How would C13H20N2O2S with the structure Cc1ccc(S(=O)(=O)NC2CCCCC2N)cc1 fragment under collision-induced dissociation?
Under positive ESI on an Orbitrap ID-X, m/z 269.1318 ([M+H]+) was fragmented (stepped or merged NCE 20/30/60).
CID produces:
(56.0493 : 0.29) (C3H6N+); (79.0540 : 0.19) (C6H7+); (81.0697 : 0.78) (C6H9+); (91.0540 : 0.60) (C7H7+); (98.0963 : 1.00) (C6H12N+); (109.0646 : 0.31); (119.0602 : 0.51); (155.0161 : 0.63) (C7H7O2S+); (172.0428 : 0.29) (C7H10NO2S+); (184.0429 : 0.09) (C8H10NO2S+); (252.1056 : 0.60) (C13H18NO2S+); (269.1323 : 0.98) (C13H21N2O2S+)
